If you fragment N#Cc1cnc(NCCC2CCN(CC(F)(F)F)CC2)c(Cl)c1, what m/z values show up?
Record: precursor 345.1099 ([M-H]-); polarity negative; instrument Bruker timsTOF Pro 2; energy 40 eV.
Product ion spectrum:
345.1109 999 C15H17ClF3N4-
116.0255 540 C6H2N3-
152.0023 265 C6H3ClN3-
165.0103 116 C7H4ClN3-
275.1074 114 C14H16ClN4-
325.1043 87 C15H16ClF2N4-
282.1243 31 C14H15F3N3-
305.0968 24 C15H15ClFN4-
118.0414 24 C6H4N3-
